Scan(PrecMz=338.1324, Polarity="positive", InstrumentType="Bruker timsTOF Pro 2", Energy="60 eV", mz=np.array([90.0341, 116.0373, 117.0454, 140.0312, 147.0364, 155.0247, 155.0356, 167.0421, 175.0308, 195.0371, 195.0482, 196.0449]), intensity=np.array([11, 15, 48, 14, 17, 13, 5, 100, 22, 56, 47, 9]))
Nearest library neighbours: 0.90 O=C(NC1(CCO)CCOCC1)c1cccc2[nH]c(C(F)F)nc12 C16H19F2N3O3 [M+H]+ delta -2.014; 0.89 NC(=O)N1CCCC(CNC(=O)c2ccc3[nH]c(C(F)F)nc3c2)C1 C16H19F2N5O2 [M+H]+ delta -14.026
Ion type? [M+H]+
Based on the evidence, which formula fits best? C16H17F2N3O3
Ion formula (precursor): C16H18F2N3O3+
Label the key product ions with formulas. 196.0449 C9H6F2N2O+; 195.0371 C9H5F2N2O+; 167.0421 C8H5F2N2+; 116.0373 C7H4N2+
What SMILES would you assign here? O=C(c1cccc2[nH]c(C(F)F)nc12)N1CCOC2(CCOC2)C1
